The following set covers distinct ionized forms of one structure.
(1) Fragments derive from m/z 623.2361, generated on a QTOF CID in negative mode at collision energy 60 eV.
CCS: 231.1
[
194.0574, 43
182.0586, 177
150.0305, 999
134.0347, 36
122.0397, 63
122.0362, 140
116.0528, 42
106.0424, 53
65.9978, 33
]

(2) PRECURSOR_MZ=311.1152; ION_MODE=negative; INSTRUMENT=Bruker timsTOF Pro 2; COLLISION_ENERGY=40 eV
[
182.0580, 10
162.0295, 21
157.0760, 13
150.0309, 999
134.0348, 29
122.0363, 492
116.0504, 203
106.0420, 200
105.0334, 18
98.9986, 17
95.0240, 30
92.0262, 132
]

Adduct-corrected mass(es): 312.1217 from 623.2361 as [2M-H]-, 312.1225 from 311.1152 as [M-H]-.
What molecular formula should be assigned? C16H16N4O3
Fragment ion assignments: from the [2M-H]- precursor, 194.0574 C8H8N3O3-, 182.0586 C7H8N3O3-, 150.0305 C6H4N3O2-, 122.0362 C5H4N3O-, 106.0424 C5H4N3-
Elucidated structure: COC(=O)C(Cc1c[nH]c2ccccc12)NC(=O)c1cc[nH]n1
